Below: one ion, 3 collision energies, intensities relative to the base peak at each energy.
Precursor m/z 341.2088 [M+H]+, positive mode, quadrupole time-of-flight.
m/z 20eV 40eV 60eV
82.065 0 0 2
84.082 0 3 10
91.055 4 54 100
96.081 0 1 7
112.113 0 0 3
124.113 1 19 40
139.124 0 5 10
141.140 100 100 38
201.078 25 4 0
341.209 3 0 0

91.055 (C7H7+) becomes the base peak at high energy, while 141.140 (C8H17N2+) holds that role at low energy.
MolecularFormula: C18H24N6O
Name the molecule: N-(1-benzyl-1H-1,2,3-triazol-4-yl)-3-methyl-octahydropyrrolo[1,2-a]pyrazine-2-carboxamide
Which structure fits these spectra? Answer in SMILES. CC1CN2CCCC2CN1C(=O)Nc1cn(Cc2ccccc2)nn1
